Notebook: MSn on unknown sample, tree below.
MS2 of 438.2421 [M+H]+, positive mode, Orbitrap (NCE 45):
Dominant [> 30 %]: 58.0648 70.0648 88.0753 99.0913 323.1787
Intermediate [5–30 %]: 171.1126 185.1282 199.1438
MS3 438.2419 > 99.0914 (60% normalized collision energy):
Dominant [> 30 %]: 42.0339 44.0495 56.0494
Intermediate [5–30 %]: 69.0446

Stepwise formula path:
C22H36N3O4S+ -(C17H25NO4S)-> C5H11N2+
formula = C22H35N3O4S
name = 1-(2-METHOXYETHYL)-3-[4-(2,3,5,6-TETRAMETHYLBENZENESULFONYL)-1,4-DIAZEPAN-1-YL]PYRROLIDIN-2-ONE
smiles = COCCN1CCC(N2CCCN(S(=O)(=O)c3c(C)c(C)cc(C)c3C)CC2)C1=O
